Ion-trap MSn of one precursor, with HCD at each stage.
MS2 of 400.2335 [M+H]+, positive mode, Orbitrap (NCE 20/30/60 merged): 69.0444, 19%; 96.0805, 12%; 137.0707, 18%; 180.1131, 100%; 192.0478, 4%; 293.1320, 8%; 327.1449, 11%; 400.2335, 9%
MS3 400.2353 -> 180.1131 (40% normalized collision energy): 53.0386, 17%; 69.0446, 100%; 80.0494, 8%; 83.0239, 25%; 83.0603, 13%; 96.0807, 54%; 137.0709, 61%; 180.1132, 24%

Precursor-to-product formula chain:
C21H30N5O3+ -(C12H16N2O2)-> C9H14N3O+
Q: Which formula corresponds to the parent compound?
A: C21H29N5O3
Q: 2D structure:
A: Cc1noc(C2CCN(CC(=O)Nc3ccccc3C(=O)NCC(C)C)CC2)n1
